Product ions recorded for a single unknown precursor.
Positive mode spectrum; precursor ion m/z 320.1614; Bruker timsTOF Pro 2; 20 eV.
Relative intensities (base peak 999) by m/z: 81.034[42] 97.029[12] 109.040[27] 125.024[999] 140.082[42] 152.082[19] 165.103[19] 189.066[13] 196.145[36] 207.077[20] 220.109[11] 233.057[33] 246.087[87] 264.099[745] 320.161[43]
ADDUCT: [M+H]+
FORMULA: C16H21N3O4
SMILES: Cc1cc(C(=O)N(C)Cc2ccc(C(=O)O)o2)nn1C(C)(C)C
